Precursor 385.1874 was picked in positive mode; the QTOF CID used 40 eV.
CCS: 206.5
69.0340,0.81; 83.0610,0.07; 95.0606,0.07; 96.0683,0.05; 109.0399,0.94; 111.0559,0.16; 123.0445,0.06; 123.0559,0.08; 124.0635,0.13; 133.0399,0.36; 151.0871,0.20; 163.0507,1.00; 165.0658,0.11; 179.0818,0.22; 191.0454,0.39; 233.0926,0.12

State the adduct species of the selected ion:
[M+H]+
Formulas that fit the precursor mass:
C20H24N4O4 (+1.0 ppm), C11H29N8O3PS (-5.1 ppm), C12H26ClF5N6 (-6.9 ppm), C23H26ClFN2 (+8.5 ppm), C16H28N6OS2 (+9.2 ppm); 82 CHNOPSFCl formulas within 10 ppm
What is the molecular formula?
C20H24N4O4
Peak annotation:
191.0454 C9H7N2O3+; 163.0507 C8H7N2O2+; 151.0871 C8H11N2O+; 133.0399 C7H5N2O+; 124.0635 C6H8N2O+; 111.0559 C5H7N2O+; 109.0399 C5H5N2O+; 69.0340 C4H5O+
SMILES:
c1cnn(C)c1C1OCCC1c1nc(-c2ccc(OC(C)C)c(OC)c2)no1
